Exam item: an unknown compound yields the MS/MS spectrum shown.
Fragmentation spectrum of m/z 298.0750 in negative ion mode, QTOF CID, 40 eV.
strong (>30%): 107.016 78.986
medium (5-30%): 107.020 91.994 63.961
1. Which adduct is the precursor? [M-H]-
2. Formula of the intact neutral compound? C13H17NO5S
3. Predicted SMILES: CC(C(=O)NCc1ccc2c(c1)OCCO2)S(C)(=O)=O
